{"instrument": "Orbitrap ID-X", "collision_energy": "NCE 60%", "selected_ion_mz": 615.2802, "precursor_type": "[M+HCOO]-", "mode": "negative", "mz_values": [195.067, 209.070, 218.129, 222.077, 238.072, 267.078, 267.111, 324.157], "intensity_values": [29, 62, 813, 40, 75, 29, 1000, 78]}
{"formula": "C29H34N10O3", "class": "Benzenoids > Benzene and substituted derivatives > N-phenylureas", "smiles": "CCn1nnc2c(N3CCOCC3)nc(-c3ccc(NC(=O)Nc4ccc(C(=O)N5CCN(C)CC5)cc4)cc3)nc21"}
